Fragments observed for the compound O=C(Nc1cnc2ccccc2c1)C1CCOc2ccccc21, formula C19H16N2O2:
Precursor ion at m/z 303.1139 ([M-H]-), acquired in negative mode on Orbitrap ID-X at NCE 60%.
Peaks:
143.0608 100
133.0653 25
116.0501 17
131.0497 4
159.0445 3
